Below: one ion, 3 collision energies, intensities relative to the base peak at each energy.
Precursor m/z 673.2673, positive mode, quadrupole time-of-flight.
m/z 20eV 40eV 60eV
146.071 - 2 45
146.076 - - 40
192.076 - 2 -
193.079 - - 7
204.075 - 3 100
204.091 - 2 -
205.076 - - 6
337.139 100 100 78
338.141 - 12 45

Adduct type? [2M+H]+. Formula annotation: C15H15F3N6. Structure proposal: FC(F)(F)C1CCCn2c(CN(C)c3ccc(C#N)cn3)nnc21.
